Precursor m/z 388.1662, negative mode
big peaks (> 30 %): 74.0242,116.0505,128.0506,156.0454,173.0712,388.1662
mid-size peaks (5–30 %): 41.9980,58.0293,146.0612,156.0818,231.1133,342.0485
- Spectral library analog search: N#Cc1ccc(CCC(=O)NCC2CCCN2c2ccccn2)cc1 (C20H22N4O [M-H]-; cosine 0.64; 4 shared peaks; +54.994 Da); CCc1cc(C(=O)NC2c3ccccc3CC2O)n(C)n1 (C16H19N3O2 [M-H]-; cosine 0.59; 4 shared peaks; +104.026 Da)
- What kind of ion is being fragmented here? [M-H]-
- Monoisotopic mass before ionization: 389.1739
- Formula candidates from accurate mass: C15H33ClFN3OS2 (-0.7 ppm), C23H23N3O3 (-1.2 ppm), C13H24ClF4N7 (+4.3 ppm), C15H30ClF2N3O2S (+5.0 ppm); 46 CHNOPSFCl formulas within 5 ppm
- Molecular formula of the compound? C23H23N3O3
- Precursor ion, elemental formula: C23H22N3O3-
- Which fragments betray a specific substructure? 41.9980 = cyanate
- Detected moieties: amide, lactam, benzene ring, indole, morpholine
- Suggested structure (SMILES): O=C1COCC(CC2CN(C(=O)Cn3ccc4ccccc43)c3ccccc32)N1
- Which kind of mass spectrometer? Orbitrap ID-X, MSn scans merged into one pseudo-MS2
- CE: NCE 20/40/45/60 merged
